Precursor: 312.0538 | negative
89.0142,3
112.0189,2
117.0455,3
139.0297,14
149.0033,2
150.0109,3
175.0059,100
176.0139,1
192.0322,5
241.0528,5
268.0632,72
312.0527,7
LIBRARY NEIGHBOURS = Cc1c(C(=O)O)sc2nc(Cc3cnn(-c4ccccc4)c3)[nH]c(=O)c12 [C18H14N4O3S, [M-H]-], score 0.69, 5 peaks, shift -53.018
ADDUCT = [M-H]-
FORMULA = C16H12ClN3O2
PRECURSOR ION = C16H11ClN3O2-
RDBE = 12
CLASS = Organoheterocyclic compounds > Azoles > Pyrazoles
GROUPS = carboxylic acid, benzene ring, pyrazole, aryl chloride
SMILES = Nc1c(-c2ccc(Cl)cc2)cnn1-c1ccc(C(=O)O)cc1
NAME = 4-[5-amino-4-(4-chlorophenyl)-1H-pyrazol-1-yl]benzoic acid
INSTRUMENT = Orbitrap ID-X, MSn scans merged into one pseudo-MS2
COLLISION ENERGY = merged NCE 20/30/40/60
